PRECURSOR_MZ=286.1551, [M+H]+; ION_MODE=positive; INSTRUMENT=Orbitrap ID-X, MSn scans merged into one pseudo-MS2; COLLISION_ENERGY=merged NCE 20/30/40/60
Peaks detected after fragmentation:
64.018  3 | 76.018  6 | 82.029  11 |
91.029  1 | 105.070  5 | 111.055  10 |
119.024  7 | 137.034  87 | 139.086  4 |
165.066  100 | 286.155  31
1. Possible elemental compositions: C16H19N3O2 (+0.3 ppm), C13H23ClF3N (+2.5 ppm), C10H25Cl2N5 (-3.1 ppm), C13H20FN3O3 (-3.7 ppm); 11 CHNOPSFCl formulas within 5 ppm
2. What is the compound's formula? C16H19N3O2
3. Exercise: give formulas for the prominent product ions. 165.066 C8H9N2O2+, 137.034 C6H5N2O2+, 119.024 C6H3N2O+, 111.055 C5H7N2O+, 76.018 C5H2N+
4. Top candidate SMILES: CCn1cc(NC(=O)NC(C)c2ccccc2)ccc1=O
